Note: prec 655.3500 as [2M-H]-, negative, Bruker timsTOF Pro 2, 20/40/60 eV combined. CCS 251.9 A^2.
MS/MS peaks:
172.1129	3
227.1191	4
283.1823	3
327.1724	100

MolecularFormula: C19H24N2O3. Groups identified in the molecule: carboxylic acid, amide, benzene ring, indole, piperidine. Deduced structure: CC(C)Cn1cc(C(=O)N2CCC(C(=O)O)CC2)c2ccccc21. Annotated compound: 1-[1-(2-methylpropyl)-1H-indole-3-carbonyl]piperidine-4-carboxylic acid.
